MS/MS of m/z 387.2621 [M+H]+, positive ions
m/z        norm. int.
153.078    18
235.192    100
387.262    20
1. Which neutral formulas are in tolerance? C19H30N8O (+1.5 ppm), C14H30F4N8 (+4.8 ppm), C21H39O4P (-9.8 ppm); 32 CHNOPSFCl formulas within 10 ppm
2. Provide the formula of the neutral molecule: C19H30N8O
3. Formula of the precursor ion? C19H31N8O+
4. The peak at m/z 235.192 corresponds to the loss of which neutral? C6H8N4O
5. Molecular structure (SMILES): CC(NC(=O)N1CCCC(c2n[nH]c(C3CCCCC3)n2)C1)c1nncn1C
6. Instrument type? Bruker timsTOF Pro 2
7. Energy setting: 20 eV
8. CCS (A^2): 192.3
